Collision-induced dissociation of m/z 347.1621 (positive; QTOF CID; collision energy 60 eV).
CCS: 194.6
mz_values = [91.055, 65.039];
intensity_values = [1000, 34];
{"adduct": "[M+H]+", "candidate_formulas": "C16H27O6P (+0.9 ppm), C14H29F2O3PS (+1.5 ppm), C19H18N6O (+1.8 ppm), C9H24FN6O5P (+5.3 ppm); 64 CHNOPSFCl formulas within 10 ppm", "formula": "C19H18N6O", "groups": "amide; benzene ring; pyridine; pyrazole", "smiles": "Cn1ncc2cc(C(=O)NCc3cnn(Cc4ccccc4)c3)cnc21"}
